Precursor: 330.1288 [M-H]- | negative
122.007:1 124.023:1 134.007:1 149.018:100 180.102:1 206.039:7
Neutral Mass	331.1354
Formula	C17H21N3O2S
Precursor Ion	C17H20N3O2S-
Fragments	206.039 C9H8N3OS-, 149.018 C7H5N2S-
Smiles	c12ccccc1nc(NC(=O)CNC(=O)CC1CCCCC1)s2
Instrument	Bruker timsTOF Pro 2
Collision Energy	40 eV
Ccs	186.5
